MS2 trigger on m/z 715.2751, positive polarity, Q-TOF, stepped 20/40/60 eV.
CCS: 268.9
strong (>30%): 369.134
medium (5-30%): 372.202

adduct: [2M+Na]+
neutral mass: 346.1430
formula: C20H18N4O2
precursor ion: C40H36N8NaO4+
